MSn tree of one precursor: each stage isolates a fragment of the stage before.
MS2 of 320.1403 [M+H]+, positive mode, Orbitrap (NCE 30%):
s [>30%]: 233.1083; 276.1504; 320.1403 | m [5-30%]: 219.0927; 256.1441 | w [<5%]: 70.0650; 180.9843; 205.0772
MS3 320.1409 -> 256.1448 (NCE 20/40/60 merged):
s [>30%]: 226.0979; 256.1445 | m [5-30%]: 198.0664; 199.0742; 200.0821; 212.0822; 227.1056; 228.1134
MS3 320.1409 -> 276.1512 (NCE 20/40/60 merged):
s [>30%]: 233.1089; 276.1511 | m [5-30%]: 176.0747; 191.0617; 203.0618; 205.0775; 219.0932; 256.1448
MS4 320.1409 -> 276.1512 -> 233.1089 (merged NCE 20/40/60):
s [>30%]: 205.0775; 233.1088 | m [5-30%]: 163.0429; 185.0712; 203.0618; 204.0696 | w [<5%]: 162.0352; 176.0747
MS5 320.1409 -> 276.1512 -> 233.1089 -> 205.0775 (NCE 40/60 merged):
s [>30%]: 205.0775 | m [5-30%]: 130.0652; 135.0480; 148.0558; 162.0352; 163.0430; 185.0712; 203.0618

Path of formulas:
C16H19FN3O3+ -(CHFO2)-> C15H18N3O+
C16H19FN3O3+ -(CO2)-> C15H19FN3O+ -(C2H5N)-> C13H14FN2O+ -(C2H4)-> C11H10FN2O+
Q: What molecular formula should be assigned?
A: C16H18FN3O3
Q: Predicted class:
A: Organoheterocyclic compounds > Quinolines and derivatives > Quinoline carboxylic acids
Q: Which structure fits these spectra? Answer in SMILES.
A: CCn1cc(C(=O)O)c(=O)c2cc(F)c(N3CCNCC3)cc21
Q: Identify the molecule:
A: norfloxacin
